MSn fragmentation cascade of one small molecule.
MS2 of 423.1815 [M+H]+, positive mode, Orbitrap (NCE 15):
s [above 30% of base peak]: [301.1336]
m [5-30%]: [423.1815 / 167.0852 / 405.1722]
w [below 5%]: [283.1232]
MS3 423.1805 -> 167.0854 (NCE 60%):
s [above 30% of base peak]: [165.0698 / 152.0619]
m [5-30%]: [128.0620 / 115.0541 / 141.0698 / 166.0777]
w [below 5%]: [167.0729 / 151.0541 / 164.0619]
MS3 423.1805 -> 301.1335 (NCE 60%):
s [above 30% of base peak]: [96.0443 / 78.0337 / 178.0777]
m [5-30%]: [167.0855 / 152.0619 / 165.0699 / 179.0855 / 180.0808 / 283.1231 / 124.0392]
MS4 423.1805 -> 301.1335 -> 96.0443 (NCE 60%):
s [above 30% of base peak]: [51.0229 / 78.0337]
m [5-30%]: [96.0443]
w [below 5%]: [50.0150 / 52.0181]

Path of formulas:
C26H23N4O2+ -(C6H6N2O)-> C20H17N2O+
Formula	C26H22N4O2
Name	N,N'-((1S,2S)-1,2-Diphenylethane-1,2-diyl)dipicolinamide
Smiles	O=C(NC(c1ccccc1)C(NC(=O)c1ccccn1)c1ccccc1)c1ccccn1
